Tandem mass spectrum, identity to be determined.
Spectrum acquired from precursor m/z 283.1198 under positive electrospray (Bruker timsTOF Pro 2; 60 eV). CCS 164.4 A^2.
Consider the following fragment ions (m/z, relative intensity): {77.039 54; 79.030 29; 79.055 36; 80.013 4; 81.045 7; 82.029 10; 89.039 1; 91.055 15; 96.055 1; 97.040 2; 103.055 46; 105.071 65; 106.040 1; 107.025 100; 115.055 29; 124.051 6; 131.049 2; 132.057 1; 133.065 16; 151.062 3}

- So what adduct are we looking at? [M+H]+
- What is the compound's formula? C15H14N4O2
- Which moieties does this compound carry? alcohol, benzene ring, pyrimidine
- Best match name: (1S,2R)-1-({3-methyl-[1,2]oxazolo[5,4-d]pyrimidin-4-yl}amino)-2,3-dihydro-1H-inden-2-ol
- Molecular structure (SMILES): C1(Nc2ncnc3onc(C)c23)c2ccccc2CC1O
